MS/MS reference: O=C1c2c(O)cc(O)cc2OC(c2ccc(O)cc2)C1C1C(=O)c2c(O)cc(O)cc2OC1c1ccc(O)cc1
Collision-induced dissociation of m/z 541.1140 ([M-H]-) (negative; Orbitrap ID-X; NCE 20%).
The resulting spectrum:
high at m/z 125.0236 [C6H5O3-]	415.0813 [C24H15O7-].
mid at m/z 151.0028 [C7H3O4-]	229.0495 [C13H9O4-]	309.0393 [C17H9O6-]	311.0549 [C17H11O6-]	371.0915 [C23H15O5-]	541.1133 [C30H21O10-].
